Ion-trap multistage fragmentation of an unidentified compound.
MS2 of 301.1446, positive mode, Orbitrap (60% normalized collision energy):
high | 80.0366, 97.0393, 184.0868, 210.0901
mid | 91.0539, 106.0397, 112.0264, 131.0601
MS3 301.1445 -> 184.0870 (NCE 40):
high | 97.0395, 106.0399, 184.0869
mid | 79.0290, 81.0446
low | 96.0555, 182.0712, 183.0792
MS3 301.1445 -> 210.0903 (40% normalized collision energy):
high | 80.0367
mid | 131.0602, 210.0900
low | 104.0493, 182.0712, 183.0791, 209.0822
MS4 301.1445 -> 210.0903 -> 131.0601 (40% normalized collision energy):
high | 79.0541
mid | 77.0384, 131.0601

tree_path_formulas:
C19H17N4+ -(C7H7)-> C12H10N4+
Question: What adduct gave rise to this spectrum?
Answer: [M+H]+
Question: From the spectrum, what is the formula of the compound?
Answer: C19H16N4
Question: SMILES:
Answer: c1ccn2c(NCc3ccccc3)c(-c3ccccc3)nc2n1
